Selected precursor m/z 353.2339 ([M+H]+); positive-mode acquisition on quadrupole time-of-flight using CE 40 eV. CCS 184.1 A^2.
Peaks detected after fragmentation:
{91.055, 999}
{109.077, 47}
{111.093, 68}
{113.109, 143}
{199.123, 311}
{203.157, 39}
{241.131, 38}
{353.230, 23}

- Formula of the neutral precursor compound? C21H28N4O
- Connectivity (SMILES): Cc1n[nH]c(C)c1CCC(=O)N1CC2CN(Cc3ccccc3)CC2C1
